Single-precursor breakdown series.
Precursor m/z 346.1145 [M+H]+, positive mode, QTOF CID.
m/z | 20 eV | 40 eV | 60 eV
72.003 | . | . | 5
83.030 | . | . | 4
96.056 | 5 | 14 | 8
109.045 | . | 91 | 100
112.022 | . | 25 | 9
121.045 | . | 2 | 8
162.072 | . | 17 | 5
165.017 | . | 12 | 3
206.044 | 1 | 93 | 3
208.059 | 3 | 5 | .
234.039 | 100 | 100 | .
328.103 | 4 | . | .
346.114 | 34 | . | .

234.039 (C12H9FNOS+) dominates at low energy and 109.045 (C7H6F+) at high energy.
Q: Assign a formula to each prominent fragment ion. 234.039 C12H9FNOS+, 206.044 C11H9FNS+, 109.045 C7H6F+
What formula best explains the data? C16H16FN5OS
SMILES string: Cc1nc(Cc2ccc(F)cc2)sc1C(=O)NCc1ncn(C)n1
